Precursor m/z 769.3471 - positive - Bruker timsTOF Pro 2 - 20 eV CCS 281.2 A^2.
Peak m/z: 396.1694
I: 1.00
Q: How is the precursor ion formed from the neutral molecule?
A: [2M+Na]+
Q: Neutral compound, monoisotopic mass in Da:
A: 373.1790
Q: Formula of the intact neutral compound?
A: C23H23N3O2
